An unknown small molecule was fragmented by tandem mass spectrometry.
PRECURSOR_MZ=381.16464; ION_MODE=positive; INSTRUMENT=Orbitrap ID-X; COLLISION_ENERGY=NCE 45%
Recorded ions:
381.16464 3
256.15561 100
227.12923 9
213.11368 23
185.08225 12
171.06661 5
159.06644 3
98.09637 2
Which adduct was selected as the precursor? [M+H]+. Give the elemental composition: C17H19F3N6O. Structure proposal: CCC1CN(C(=O)NCC(F)(F)F)CC1c1cnc2cnc3[nH]ccc3n12. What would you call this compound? Upadacitinib.
